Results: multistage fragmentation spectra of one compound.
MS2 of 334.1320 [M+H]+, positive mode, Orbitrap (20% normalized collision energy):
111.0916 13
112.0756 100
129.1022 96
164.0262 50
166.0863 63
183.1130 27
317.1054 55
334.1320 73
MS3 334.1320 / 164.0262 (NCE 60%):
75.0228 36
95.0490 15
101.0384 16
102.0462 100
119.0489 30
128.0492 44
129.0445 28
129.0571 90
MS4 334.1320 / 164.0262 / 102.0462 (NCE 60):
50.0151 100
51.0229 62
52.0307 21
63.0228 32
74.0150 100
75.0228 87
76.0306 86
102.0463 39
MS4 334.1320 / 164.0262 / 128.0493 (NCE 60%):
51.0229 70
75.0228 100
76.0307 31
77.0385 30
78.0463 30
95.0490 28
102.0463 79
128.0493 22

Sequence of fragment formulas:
C17H21ClN3O2+, minus C8H14N2O2 gives C9H7ClN+, minus ClH gives C9H6N+
formula	C17H20ClN3O2
smiles	NC(=O)C1CCCN(C(=O)CCn2ccc3cc(Cl)ccc32)C1
